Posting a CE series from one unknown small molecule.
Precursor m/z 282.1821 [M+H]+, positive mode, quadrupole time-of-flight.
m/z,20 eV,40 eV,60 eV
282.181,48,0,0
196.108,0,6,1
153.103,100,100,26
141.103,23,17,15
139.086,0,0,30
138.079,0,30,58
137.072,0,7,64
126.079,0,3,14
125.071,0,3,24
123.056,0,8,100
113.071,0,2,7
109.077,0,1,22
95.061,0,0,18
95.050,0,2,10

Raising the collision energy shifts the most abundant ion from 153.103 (C8H13N2O+) to 123.056 (C6H7N2O+).
What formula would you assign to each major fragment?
153.103 C8H13N2O+, 141.103 C7H13N2O+, 139.086 C7H11N2O+, 138.079 C7H10N2O+, 137.072 C7H9N2O+, 126.079 C6H10N2O+, 125.071 C6H9N2O+, 123.056 C6H7N2O+
Formula:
C14H23N3O3
Q: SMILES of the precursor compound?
CCc1nn(C)c(OC)c1CNC(=O)C1(O)CCCC1
